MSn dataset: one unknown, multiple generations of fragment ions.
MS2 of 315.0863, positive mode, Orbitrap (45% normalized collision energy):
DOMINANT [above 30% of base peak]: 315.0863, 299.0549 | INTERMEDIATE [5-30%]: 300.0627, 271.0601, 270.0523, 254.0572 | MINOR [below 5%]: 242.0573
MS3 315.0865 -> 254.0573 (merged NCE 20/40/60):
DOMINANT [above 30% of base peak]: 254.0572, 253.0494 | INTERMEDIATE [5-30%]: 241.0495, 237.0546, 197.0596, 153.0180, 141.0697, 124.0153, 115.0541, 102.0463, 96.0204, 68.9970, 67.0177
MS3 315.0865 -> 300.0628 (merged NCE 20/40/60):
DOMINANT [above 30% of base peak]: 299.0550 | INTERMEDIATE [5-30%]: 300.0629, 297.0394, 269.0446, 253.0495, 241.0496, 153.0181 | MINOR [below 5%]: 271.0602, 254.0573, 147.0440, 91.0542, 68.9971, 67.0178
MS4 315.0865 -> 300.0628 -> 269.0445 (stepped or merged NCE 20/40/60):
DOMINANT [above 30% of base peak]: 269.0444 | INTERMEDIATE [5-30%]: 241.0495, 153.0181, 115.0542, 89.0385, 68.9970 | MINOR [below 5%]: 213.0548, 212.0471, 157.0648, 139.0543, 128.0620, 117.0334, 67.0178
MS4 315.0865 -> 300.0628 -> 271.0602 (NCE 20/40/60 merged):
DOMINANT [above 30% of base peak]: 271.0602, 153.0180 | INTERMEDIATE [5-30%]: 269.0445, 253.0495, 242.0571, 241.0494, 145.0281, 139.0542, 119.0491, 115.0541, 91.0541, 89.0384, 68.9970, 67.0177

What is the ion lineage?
C17H15O6+ -(C2H5O2)-> C15H10O4+
C17H15O6+ -(CH3)-> C16H12O6+ -(CH3O)-> C15H9O5+
C17H15O6+ -(CH3)-> C16H12O6+ -(CHO)-> C15H11O5+
- Which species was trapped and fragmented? [M+H]+
- Identify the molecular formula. C17H14O6
- What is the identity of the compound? Velutin
- SMILES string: COc1cc(O)c2c(=O)cc(-c3ccc(O)c(OC)c3)oc2c1
